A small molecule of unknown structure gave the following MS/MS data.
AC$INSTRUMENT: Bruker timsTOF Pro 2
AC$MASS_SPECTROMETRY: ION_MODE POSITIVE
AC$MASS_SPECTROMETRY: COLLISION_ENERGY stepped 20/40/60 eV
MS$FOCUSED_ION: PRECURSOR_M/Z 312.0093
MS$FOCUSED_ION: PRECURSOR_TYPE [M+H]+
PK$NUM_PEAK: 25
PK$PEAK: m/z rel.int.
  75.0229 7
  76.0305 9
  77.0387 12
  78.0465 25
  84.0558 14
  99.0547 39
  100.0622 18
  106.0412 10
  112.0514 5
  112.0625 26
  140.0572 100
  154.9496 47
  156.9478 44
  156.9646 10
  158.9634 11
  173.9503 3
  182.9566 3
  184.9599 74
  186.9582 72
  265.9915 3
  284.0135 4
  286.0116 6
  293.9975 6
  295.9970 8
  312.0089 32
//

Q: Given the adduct [M+H]+, what is the neutral mass? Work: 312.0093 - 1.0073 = 311.0020 Da.
The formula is C10H10BrN5O2 (+0.8 ppm, RDBE 8).
Peak-by-peak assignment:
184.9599 C7H6BrO+, loss of C3H5N5O
154.9496 C6H4Br+, loss of C4H7N5O2
140.0572 C4H6N5O+, loss of C6H5BrO
112.0625 C3H6N5+, loss of C7H5BrO2
78.0465 C6H6+, loss of C4H5BrN5O2
Assign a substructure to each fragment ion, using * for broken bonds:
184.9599 *COc1ccc(Br)cc1
154.9496 *c1ccc(Br)cc1
140.0572 *CC(=O)Nc1nnn(C)n1
78.0465 *c1ccc(*)cc1
Note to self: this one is Cn1nnc(NC(=O)COc2ccc(Br)cc2)n1, C10H10BrN5O2.
